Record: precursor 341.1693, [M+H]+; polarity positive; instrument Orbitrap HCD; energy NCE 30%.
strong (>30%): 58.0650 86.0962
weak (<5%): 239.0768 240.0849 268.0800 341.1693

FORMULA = C20H24N2OS
CLASS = Benzothiazines / Phenothiazines
SMILES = CCC(=O)c1ccc2c(c1)N(CCCN(C)C)c1ccccc1S2
NAME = Propionylpromazine
